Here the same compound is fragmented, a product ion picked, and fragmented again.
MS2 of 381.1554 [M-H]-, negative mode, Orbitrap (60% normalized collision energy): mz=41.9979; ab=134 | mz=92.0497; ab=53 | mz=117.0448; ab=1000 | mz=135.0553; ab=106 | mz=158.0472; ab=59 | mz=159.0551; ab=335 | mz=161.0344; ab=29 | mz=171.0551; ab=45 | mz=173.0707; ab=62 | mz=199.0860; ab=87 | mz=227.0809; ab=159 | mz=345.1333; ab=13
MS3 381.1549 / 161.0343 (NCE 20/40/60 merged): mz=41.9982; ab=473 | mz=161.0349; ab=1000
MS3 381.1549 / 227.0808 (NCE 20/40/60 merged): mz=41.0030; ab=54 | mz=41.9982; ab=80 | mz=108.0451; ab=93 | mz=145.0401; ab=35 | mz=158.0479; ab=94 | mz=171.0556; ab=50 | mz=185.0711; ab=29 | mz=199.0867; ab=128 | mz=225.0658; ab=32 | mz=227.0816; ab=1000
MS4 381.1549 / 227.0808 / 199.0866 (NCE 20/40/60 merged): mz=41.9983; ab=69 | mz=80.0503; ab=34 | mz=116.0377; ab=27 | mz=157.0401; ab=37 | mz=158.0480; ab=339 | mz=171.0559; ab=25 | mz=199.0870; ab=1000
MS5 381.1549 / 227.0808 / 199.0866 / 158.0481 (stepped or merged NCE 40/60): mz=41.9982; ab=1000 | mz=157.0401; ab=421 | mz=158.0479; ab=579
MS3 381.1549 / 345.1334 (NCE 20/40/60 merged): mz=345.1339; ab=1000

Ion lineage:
C20H21N4O4-, minus C7H10N2O2 gives C13H11N2O2-, minus CO gives C12H11N2O-, minus C3H5 gives C9H6N2O-
C20H21N4O4-, minus H4O2 gives C20H17N4O2-
What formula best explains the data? C20H22N4O4. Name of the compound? N,N'-bis(2-carbamoylphenyl)hexanediamide. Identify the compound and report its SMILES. NC(=O)c1ccccc1NC(=O)CCCCC(=O)Nc1ccccc1C(N)=O.
